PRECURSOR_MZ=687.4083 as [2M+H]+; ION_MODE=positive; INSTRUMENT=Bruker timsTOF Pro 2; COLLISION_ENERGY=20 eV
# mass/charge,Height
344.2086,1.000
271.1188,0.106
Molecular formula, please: C18H25N5O2. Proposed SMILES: Cc1cc(NC(=O)CNc2ccc(C(=O)NC(C)(C)C)cc2)n(C)n1.
